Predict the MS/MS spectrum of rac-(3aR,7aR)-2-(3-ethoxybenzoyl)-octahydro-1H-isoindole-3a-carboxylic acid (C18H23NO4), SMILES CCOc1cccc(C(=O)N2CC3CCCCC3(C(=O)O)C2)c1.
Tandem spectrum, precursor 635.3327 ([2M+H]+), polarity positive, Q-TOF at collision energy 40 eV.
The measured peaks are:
> 318.170 <1000> "C18H24NO4+"
> 149.060 <95> "C9H9O2+"
> 272.165 <77> "C17H22NO2+"
Ion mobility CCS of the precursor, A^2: 255.7
